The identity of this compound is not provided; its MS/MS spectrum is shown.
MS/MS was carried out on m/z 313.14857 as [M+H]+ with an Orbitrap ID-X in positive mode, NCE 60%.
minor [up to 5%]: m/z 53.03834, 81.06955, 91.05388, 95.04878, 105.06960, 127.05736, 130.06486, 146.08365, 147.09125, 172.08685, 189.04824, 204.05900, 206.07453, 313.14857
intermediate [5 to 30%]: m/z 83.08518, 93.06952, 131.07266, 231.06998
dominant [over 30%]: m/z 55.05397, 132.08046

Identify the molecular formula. C17H20N4S. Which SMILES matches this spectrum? Cc1cc(C)cc(-c2nnc3sc(C4CCCCC4)nn23)c1.
